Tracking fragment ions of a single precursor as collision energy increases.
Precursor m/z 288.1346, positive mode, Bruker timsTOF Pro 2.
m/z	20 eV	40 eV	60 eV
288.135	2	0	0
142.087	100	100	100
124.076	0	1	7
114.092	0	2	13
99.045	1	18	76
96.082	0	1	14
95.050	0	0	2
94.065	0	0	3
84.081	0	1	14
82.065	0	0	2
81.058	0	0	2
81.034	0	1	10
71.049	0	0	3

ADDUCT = [M+H]+
FRAGMENTS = 142.087 C7H12NO2+, 114.092 C6H12NO+, 99.045 C5H7O2+, 96.082 C6H10N+, 84.081 C5H10N+
FORMULA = C15H17N3O3
SMILES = O=C(O)C1CCCN(Cc2nc(-c3ccccc3)no2)C1
